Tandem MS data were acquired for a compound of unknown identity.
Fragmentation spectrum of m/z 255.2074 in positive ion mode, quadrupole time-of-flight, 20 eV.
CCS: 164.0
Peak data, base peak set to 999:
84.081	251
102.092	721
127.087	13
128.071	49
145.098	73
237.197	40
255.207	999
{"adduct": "[M+H]+", "formula": "C14H26N2O2", "groups": "alcohol; urea; piperidine", "smiles": "CC1CCCC(NC(=O)N2CCCC(O)C2)CC1"}
